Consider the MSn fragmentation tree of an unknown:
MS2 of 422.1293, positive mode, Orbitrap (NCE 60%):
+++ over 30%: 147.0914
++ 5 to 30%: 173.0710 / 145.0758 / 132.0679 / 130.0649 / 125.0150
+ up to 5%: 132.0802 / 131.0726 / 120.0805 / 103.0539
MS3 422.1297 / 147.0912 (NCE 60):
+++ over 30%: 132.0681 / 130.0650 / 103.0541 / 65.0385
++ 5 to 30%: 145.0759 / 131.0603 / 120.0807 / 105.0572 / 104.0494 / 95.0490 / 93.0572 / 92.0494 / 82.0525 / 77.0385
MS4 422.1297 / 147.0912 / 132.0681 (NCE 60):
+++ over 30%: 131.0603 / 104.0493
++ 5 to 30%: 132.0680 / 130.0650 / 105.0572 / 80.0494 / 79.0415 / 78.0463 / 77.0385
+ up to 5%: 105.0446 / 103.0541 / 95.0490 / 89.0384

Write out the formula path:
C20H25ClN3O3S+, minus C11H14ClNO3S gives C9H11N2+, minus CH3 gives C8H8N2+
- Name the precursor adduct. [M+H]+
- Identify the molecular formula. C20H24ClN3O3S
- SMILES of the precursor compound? CCCS(=O)(=O)N1CCCc2cc(NC(=O)NCc3ccc(Cl)cc3)ccc21
